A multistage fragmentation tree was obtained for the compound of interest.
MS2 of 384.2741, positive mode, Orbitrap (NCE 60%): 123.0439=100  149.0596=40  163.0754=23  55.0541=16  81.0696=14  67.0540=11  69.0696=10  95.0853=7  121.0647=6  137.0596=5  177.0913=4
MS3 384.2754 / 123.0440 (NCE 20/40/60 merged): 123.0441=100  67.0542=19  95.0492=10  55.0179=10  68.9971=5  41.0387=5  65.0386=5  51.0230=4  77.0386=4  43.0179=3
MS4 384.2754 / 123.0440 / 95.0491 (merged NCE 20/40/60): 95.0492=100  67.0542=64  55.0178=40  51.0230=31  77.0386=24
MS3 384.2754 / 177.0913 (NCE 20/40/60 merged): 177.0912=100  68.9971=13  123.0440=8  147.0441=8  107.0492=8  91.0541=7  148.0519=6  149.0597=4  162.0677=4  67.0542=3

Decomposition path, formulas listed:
C21H38NO5+, minus C14H31NO3 gives C7H7O2+, minus CO gives C6H7O+
C21H38NO5+, minus C10H25NO3 gives C11H13O2+
Q: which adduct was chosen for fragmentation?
[M+NH4]+
Molecular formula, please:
C21H34O5
Class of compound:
Lipids and lipid-like molecules > Fatty Acyls > Fatty alcohols
Give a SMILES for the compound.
CC(=O)OC(CCCCCCCCCC(C)O)Cc1cc(O)cc(O)c1
